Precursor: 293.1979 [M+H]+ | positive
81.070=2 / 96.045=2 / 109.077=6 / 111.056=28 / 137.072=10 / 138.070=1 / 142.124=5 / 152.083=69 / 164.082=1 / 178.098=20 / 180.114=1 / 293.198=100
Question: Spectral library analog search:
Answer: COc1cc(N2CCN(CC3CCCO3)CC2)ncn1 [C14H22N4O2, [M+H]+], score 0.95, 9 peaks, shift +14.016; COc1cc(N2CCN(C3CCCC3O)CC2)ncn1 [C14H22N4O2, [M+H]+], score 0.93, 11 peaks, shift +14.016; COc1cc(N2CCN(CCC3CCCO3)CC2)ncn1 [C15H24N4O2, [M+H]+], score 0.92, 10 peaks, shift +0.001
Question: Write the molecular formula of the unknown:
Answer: C15H24N4O2
Question: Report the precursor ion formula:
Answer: C15H25N4O2+
Question: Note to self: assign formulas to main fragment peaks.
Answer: 178.098 C9H12N3O+; 152.083 C7H10N3O+; 142.124 C8H16NO+; 137.072 C7H9N2O+; 111.056 C5H7N2O+; 109.077 C6H9N2+
Question: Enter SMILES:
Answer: COc1cc(N2CCN(CC3CCCCO3)CC2)ncn1
Question: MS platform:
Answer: Bruker timsTOF Pro 2
Question: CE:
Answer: stepped 20/40/60 eV
Question: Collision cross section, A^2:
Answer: 174.5
